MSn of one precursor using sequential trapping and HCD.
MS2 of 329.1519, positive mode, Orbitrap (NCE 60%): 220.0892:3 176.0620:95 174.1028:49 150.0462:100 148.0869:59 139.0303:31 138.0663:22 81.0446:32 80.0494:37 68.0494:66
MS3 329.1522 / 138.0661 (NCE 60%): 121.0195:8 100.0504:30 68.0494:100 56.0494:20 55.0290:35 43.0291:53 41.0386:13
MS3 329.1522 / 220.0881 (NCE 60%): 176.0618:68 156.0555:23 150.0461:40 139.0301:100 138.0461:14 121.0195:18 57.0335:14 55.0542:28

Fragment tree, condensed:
C16H18FN6O+, minus C10H10FN3 gives C6H8N3O+
C16H18FN6O+, minus C5H7N3 gives C11H11FN3O+
1. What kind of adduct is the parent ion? [M+H]+
2. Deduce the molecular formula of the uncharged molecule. C16H17FN6O
3. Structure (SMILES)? N#Cc1cnc(NCC2CCC(c3nc(C4CC4)n[nH]3)O2)c(F)c1
